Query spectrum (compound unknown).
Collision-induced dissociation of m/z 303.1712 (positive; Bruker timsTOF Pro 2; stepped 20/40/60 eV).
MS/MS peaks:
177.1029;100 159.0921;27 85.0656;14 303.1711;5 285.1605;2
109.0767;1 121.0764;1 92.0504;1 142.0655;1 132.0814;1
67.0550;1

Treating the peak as [M+H]+ leaves a neutral of 303.1712 - 1.0073 = 302.1639 Da.
Entry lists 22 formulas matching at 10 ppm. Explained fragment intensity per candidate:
C8H24FN6O3P +2.5 ppm, 98%
C15H27O4P -2.6 ppm, 98%
C17H22N2O3 +2.9 ppm, 100%
Coverage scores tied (C17H22N2O3, C15H27O4P); formula set to C17H22N2O3 (+2.9 ppm, RDBE 8).
The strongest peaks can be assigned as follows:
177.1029 C10H13N2O+, loss of C7H10O2
159.0921 C10H11N2+, loss of C7H12O3
85.0656 C5H9O+, loss of C12H14N2O2
Q: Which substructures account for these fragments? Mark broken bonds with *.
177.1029 *Nc1ccccc1N1CCCC1=O
85.0656 *C1CCCCO1
Final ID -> O=C(CC1CCCCO1)Nc1ccccc1N1CCCC1=O | C17H22N2O3
